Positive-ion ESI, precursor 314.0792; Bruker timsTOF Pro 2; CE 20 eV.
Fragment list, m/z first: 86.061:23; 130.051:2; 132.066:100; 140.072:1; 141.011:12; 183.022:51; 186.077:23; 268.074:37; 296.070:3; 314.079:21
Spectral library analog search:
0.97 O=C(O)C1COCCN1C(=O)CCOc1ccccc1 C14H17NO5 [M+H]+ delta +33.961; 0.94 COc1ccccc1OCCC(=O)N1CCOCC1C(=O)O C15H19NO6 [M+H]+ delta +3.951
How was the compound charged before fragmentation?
[M+H]+
Molecule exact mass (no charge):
313.0717
Formula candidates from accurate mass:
C14H16ClNO5 (+0.7 ppm), C16H7N7O (+2.3 ppm), C15H12ClN5O (-3.6 ppm), C11H15F3NO4P (+9.1 ppm), C17H12FNO4 (-9.9 ppm); 61 CHNOPSFCl formulas within 10 ppm
Elemental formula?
C14H16ClNO5
Main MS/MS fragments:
296.070 C14H15ClNO4+; 268.074 C13H15ClNO3+; 186.077 C8H12NO4+; 183.022 C9H8ClO2+; 141.011 C7H6ClO+; 132.066 C5H10NO3+; 86.061 C4H8NO+
Predicted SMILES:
O(CCC(=O)N1CCOCC1C(=O)O)c1ccccc1Cl
